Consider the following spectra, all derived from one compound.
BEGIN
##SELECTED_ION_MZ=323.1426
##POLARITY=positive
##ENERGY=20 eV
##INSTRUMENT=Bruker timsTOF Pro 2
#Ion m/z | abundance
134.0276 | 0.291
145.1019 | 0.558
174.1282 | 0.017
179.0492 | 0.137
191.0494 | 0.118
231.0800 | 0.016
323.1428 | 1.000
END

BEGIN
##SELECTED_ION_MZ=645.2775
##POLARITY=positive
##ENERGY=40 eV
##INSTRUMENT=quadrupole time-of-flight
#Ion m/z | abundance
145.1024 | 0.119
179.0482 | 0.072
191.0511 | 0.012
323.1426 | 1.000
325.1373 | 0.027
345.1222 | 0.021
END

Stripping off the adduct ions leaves 322.1353 from 323.1426 as [M+H]+; 322.1351 from 645.2775 as [2M+H]+.
Which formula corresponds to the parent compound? C16H22N2O3S
Major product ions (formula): from the [2M+H]+ precursor, 323.1426 C16H23N2O3S+; 179.0482 C5H11N2O3S+; 145.1024 C11H13+
SMILES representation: Cc1cccc(C2CCCN2C(=O)CN2CCCS2(=O)=O)c1
